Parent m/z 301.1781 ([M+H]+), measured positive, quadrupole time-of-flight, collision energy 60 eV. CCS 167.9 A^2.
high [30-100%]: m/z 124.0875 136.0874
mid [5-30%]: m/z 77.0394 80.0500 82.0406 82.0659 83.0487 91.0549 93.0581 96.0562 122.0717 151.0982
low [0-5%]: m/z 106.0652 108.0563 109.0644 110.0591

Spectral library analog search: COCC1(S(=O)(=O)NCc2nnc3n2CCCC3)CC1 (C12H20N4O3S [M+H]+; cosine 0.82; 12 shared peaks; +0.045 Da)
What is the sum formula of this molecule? C15H20N6O
Parent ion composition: C15H21N6O+
Interpreted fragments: 151.0982 C7H11N4+; 136.0874 C7H10N3+; 124.0875 C6H10N3+; 96.0562 C4H6N3+; 91.0549 C7H7+; 82.0659 C5H8N+; 82.0406 C3H4N3+; 77.0394 C6H5+
Resolved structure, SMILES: C#CCCC1(CCC(=O)NCc2nnc3n2CCCC3)N=N1
